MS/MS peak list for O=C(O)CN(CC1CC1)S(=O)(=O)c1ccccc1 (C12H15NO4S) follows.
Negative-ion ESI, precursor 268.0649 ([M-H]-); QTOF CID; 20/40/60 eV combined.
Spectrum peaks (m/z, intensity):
77.039|8 [C6H5-] 93.034|3 [C6H5O-] 141.002|100 [C6H5O2S-] 210.059|7 [C10H12NO2S-] 268.064|9 [C12H14NO4S-]
Collision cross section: 160.1
